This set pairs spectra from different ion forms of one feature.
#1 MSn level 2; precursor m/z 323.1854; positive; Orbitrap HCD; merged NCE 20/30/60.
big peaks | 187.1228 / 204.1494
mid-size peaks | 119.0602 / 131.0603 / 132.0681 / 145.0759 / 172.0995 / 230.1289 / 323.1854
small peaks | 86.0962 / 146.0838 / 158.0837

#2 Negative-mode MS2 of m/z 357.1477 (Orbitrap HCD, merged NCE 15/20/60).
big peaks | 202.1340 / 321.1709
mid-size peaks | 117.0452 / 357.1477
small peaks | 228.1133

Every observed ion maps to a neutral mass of 322.1781 from 323.1854 as [M+H]+; 322.1783 from 357.1477 as [M+Cl]-.
{"formula": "C19H22N4O", "fragments": "from the [M+Cl]- precursor, 321.1709 C19H21N4O-; 202.1340 C12H16N3-; 117.0452 C7H5N2-", "smiles": "CCC(C)C(NC(=O)Nc1ccccc1)c1nc2ccccc2[nH]1"}
